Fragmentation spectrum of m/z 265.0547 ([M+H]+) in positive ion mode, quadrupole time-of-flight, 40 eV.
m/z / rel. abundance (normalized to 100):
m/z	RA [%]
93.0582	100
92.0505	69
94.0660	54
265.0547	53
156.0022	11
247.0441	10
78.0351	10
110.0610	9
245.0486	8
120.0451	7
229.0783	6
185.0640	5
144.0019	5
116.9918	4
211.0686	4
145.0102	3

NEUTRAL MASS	264.0466
PRECURSOR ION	C13H11ClFN2O+
FRAGMENTS	247.0441 C13H9ClFN2+, 245.0486 C13H10ClN2O+, 229.0783 C13H10FN2O+, 156.0022 C7H4ClFN+, 120.0451 C7H6NO+
NEUTRAL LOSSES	H2O (water) to 247.0441, FH (hydrogen fluoride) to 245.0486, ClH (hydrogen chloride) to 229.0783
FORMULA	C13H10ClFN2O
RDBE	9
GROUPS	amide, benzene ring, pyridine, aryl fluoride, aryl chloride
SMILES	Cc1ccc(C(=O)Nc2cc(Cl)ccc2F)cn1
